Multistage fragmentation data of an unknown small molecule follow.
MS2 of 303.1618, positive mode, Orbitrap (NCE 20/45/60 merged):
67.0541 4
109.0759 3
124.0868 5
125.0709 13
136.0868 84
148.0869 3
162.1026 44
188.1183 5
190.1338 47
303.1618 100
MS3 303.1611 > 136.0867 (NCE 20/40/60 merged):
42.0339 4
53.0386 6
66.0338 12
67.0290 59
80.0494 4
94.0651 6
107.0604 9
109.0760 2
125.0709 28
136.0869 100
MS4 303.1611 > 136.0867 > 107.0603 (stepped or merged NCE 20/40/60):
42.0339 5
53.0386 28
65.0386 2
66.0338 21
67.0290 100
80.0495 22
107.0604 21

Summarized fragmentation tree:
C16H20FN4O+ -(C9H10FNO)-> C7H10N3+ -(CH3N)-> C6H7N2+
How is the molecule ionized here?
[M+H]+
Top-ranked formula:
C16H19FN4O
Propose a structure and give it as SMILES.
Cc1cc(C)nc(N2CCC(COc3ccc(F)cn3)C2)n1
